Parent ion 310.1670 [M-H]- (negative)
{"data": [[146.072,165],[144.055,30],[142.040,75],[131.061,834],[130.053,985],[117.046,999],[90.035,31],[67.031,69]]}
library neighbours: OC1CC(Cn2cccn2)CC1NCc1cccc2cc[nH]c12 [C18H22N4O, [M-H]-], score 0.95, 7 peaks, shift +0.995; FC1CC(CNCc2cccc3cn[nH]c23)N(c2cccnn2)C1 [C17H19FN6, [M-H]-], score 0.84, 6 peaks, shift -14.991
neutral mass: 311.1746
formula: C17H21N5O
fragments: 146.072 C8H8N3-, 131.061 C8H7N2-, 130.053 C8H6N2-, 117.046 C7H5N2-, 67.031 C3H3N2-
smiles: OC1CC(Cn2cccn2)CC1NCc1cccc2cn[nH]c12
instrument: Bruker timsTOF Pro 2
collision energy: 60 eV
ccs: 174.5
